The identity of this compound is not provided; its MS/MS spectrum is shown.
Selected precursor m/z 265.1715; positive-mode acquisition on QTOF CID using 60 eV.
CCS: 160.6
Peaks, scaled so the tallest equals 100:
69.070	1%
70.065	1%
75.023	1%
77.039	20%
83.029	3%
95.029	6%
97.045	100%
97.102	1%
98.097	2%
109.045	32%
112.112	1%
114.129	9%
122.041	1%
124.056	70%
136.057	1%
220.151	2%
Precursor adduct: [M+H]+
Mass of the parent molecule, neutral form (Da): 264.1638
Looking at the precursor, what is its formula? C15H22FN2O+
List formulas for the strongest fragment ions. 124.056 C7H7FN+, 109.045 C7H6F+, 97.045 C6H6F+
m/z 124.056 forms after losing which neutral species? C8H15NO
What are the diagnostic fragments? 109.045 = fluorobenzyl, 77.039 = phenyl
What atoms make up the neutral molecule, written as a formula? C15H21FN2O
Total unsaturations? 6
Which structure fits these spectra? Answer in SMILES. CC1CC(C)CN(C(C(N)=O)c2ccc(F)cc2)C1
